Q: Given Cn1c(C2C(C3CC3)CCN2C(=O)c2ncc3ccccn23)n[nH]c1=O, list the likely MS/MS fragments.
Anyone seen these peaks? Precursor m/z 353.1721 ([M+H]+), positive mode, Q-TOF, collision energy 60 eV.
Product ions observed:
m/z;I;Ion
117.045;100;C7H5N2+
145.040;59;C8H5N2O+
90.035;32;
92.050;7;
112.051;6;C4H6N3O+
119.061;6;C7H7N2+
77.039;4;C6H5+
150.067;4;C7H8N3O+
164.082;3;C8H10N3O+
91.055;3;C7H7+
93.070;2;C7H9+
